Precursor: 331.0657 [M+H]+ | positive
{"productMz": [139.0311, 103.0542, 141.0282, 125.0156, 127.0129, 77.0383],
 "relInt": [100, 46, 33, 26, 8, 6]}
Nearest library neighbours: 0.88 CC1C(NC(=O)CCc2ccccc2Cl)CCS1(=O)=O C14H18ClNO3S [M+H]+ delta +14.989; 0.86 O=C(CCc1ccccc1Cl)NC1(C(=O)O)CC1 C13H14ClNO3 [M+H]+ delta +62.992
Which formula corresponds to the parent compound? C14H13ClF2N2O3
Peak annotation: 139.0311 C8H8Cl+, 103.0542 C8H7+, 77.0383 C6H5+
Which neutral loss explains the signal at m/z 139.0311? C6H6F2N2O3
Elucidated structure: Cc1onc(OC(F)F)c1NC(=O)CCc1ccccc1Cl
Identify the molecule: 3-(2-chlorophenyl)-N-[3-(difluoromethoxy)-5-methyl-1,2-oxazol-4-yl]propanamide
Instrument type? Bruker timsTOF Pro 2
CE: 40 eV
CCS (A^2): 165.1
